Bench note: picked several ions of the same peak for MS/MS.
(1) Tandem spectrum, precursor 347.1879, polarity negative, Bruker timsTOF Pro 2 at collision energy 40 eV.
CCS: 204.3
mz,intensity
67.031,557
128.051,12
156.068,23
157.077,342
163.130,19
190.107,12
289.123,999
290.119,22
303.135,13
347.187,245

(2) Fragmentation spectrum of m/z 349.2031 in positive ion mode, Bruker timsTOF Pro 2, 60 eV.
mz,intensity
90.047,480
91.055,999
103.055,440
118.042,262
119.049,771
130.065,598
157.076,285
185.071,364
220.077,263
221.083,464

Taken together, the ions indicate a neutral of 348.1952 from 347.1879 as [M-H]-, 348.1958 from 349.2031 as [M+H]+.
Candidate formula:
C21H24N4O
Peak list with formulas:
from the [M-H]- precursor, 289.123 C18H15N3O-, 157.077 C10H9N2-, 67.031 C3H3N2-
Name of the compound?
N-{4-[2-(dimethylamino)ethyl]phenyl}-3-[(1H-imidazol-1-yl)methyl]benzamide
SMILES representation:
CN(C)CCc1ccc(NC(=O)c2cccc(Cn3ccnc3)c2)cc1
